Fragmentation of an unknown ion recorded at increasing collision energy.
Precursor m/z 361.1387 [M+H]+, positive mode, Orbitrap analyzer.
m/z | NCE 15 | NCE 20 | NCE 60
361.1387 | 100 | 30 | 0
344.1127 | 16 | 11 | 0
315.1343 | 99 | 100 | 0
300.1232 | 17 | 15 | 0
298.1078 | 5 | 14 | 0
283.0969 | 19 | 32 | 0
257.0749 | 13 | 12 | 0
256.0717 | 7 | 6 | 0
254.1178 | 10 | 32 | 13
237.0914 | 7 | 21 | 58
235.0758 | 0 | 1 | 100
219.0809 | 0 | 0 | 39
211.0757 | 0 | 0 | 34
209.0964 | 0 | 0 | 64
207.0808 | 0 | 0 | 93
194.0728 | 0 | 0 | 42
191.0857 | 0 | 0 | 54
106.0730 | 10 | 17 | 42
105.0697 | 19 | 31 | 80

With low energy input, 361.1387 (C18H21N2O6+) is the prominent product ion; with high energy input, 235.0758 (C16H11O2+) is.
Formula	C18H20N2O6
Smiles	NC(Cc1ccc(O)c(-c2cc(CC(N)C(=O)O)ccc2O)c1)C(=O)O
Name	L,L-dityrosine
